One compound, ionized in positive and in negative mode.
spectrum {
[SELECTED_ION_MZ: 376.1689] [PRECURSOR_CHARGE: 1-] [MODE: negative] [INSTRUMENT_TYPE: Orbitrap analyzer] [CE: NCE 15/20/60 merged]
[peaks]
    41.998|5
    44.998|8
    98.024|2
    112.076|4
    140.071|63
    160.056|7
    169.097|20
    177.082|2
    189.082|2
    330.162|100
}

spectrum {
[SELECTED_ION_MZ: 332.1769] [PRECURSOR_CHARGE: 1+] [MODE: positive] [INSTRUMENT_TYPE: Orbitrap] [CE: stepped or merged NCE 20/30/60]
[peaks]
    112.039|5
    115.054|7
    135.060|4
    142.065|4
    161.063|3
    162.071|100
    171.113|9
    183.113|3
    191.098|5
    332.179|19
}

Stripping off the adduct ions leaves 331.1707 from 376.1689 as [M+HCOO]-; 331.1696 from 332.1769 as [M+H]+.
Anyone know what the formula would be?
C18H22FN3O2
Product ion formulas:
from the [M+H]+ precursor, 191.098 C11H12FN2+, 171.113 C8H15N2O2+, 162.071 C10H9FN+, 115.054 C9H7+, 112.039 C5H6NO2+
Inferred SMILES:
CC(C)NC(=O)C1CC(=O)N(CCc2c[nH]c3ccc(F)cc23)C1
